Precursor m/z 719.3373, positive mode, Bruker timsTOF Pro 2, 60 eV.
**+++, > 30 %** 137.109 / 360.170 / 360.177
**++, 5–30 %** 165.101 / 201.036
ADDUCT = [2M+H]+
NEUTRAL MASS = 359.1645
FORMULA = C19H22FN3O3
FRAGMENTS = 165.101 C9H13N2O+
SMILES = C(=O)(O)c1ccc(F)c2c1CN(C(=O)C(C)c1c(C)nn(C)c1C)CC2
NAME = 5-fluoro-2-[2-(1,3,5-trimethyl-1H-pyrazol-4-yl)propanoyl]-1,2,3,4-tetrahydroisoquinoline-8-carboxylic acid
